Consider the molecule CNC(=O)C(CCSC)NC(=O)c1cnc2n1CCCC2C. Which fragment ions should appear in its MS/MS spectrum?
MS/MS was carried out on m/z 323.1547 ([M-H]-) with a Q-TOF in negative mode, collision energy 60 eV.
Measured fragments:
mz,intensity,formula
135.0932,100,C8H11N2-
112.0283,43,C4H4N2O2-
135.1021,19,
107.0598,10,C6H7N2-
82.0285,9,C4H4NO-
